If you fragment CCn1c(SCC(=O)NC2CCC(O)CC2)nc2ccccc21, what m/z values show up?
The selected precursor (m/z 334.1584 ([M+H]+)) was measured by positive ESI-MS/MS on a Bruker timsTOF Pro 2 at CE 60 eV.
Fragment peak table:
(79.0541, 14%) (81.0699, 17%) (119.0607, 100%) (131.0607, 13%) (132.0682, 16%) (144.0681, 12%) (150.0251, 41%) (157.0767, 36%) (163.0330, 59%) (175.0330, 11%) (177.0484, 42%) (191.0644, 36%)
Ion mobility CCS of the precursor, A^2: 186.7
